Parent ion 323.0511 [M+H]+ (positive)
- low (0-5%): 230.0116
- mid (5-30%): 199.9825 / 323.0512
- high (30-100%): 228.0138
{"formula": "C13H15BrN4O", "groups": "amide, pyridine, pyrazole, aryl bromide", "smiles": "CCN(C(=O)c1nn(CC)cc1Br)c1ccncc1", "instrument": "Bruker timsTOF Pro 2", "collision_energy": "20 eV", "ccs": "167.1"}
